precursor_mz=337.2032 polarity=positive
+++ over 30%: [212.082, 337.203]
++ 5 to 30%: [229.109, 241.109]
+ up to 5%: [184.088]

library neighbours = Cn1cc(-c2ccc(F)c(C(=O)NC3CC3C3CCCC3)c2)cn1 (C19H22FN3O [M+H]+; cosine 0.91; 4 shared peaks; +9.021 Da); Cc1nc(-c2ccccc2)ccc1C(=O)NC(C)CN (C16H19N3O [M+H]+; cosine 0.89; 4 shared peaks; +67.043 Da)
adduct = [M+H]+
formula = C20H24N4O
fragments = 241.109 C13H13N4O+; 229.109 C12H13N4O+; 212.082 C12H10N3O+
smiles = Cc1ccc(Nc2cccc(C(=O)N3CCC3C3CCCC3)c2)nn1
name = N-[3-(2-cyclopentylazetidine-1-carbonyl)phenyl]-6-methylpyridazin-3-amine
instrument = Bruker timsTOF Pro 2
collision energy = 20 eV
ccs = 193.6
